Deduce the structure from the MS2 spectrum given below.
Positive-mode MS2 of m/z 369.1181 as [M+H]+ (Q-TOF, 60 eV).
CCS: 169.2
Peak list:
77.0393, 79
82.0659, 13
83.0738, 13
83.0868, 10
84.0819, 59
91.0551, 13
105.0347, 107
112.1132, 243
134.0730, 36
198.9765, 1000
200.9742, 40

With [M+H]+ as the ion type, we get M = 369.1181 - 1.0073 = 368.1108.
Elemental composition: C17H25BrN2O2, +2.4 ppm, RDBE 6.
Breaking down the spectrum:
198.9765 C8H8BrO+, loss of C9H18N2O
112.1132 C7H14N+, loss of C10H12BrNO2
105.0347 C7H5O+, loss of C10H21BrN2O
84.0819 C5H10N+, loss of C12H16BrNO2; tetrahydropyridinium (piperidine type)
77.0393 C6H5+, loss of C11H21BrN2O2; phenyl
Substructures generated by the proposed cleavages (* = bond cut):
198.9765 *Cc1ccc(OC)c(Br)c1
105.0347 *c1ccc(OC)c(*)c1
Which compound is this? 1-[3-(1-aminoethyl)piperidin-1-yl]-3-(3-bromo-4-methoxyphenyl)propan-1-one, C17H25BrN2O2, SMILES COc1ccc(CCC(=O)N2CCCC(C(C)N)C2)cc1Br.
